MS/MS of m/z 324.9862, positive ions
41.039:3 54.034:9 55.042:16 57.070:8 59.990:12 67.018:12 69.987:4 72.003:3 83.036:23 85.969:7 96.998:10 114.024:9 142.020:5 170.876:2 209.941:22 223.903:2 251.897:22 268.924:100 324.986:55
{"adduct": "[M+H]+", "neutral_mass": "323.9793", "formula": "C9H13IN2OS", "neutral_losses": "C4H8 (butene) to 268.924", "smiles": "CCCCSc1nc(=O)c(I)c(C)[nH]1", "name": "2-(butylsulfanyl)-5-iodo-6-methyl-4-pyrimidinol", "instrument": "Orbitrap ID-X, MSn scans merged into one pseudo-MS2", "collision_energy": "stepped or merged NCE 20/30/40/60"}
